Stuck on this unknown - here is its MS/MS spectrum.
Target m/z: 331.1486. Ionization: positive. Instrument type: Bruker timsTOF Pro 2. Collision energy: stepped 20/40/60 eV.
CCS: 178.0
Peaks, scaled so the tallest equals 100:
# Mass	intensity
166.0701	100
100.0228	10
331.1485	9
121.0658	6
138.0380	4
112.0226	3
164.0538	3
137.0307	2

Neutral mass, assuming [M+H]+: 331.1486 - 1.0073 = 330.1413 Da.
Got 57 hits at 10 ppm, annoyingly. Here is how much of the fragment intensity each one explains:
C11H22N8S2 +1.3 ppm, 100%
C18H22N2O2S +3.4 ppm, 100%
C13H23ClN6S +6.0 ppm, 100%
Fragment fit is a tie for C18H22N2O2S and C11H22N8S2. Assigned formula C18H22N2O2S (+3.4 ppm, RDBE 9).
Working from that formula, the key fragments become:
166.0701 C9H12NS+, loss of C9H11NO2
138.0380 C7H8NS+, loss of C11H15NO2
121.0658 C8H9O+, loss of C10H14N2OS; methoxybenzyl
112.0226 C5H6NS+, loss of C13H17NO2
100.0228 C4H6NS+, loss of C14H17NO2
Candidate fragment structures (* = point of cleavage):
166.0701 *C1(c2nc(C)cs2)CCCC1
121.0658 *Cc1ccc(OC)cc1
100.0228 *c1nc(C)cs1
Hit: 2-(4-methoxyphenyl)-N-[1-(4-methyl-1,3-thiazol-2-yl)cyclopentyl]acetamide, C18H22N2O2S, COc1ccc(CC(=O)NC2(c3nc(C)cs3)CCCC2)cc1
